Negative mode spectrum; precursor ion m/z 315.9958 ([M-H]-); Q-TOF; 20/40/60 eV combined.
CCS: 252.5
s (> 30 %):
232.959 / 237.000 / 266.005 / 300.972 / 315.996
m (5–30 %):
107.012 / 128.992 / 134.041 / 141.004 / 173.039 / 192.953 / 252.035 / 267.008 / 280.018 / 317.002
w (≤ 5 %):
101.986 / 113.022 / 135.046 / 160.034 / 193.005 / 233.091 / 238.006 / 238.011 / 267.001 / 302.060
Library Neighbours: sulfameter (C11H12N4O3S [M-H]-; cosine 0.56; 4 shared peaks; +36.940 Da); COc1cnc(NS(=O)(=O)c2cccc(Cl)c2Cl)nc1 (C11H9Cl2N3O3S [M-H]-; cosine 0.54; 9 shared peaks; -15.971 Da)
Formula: C11H9ClFN3O3S
Rdbe: 8
Groups: methoxy, sulfonamide, benzene ring, pyrimidine, aryl fluoride, aryl chloride
Smiles: COc1cnc(NS(=O)(=O)c2ccc(F)cc2Cl)nc1
